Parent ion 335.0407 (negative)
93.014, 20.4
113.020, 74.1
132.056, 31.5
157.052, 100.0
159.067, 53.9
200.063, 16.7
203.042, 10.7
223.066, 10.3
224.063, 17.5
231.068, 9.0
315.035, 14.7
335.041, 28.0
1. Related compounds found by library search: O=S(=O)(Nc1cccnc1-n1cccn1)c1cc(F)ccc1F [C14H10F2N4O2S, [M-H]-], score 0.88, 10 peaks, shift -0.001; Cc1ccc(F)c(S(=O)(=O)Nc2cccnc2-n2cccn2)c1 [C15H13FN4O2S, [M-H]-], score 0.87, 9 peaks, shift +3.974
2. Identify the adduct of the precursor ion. [M-H]-
3. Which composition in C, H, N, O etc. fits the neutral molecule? C14H10F2N4O2S
4. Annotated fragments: 315.035 C14H8FN4O2S-, 159.067 C8H7N4-, 157.052 C8H5N4-, 113.020 C6H3F2-, 93.014 C6H2F-
5. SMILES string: O=S(=O)(Nc1cccnc1-n1cccn1)c1ccc(F)cc1F
6. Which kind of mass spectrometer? Bruker timsTOF Pro 2
7. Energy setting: 40 eV
8. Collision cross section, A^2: 167.0
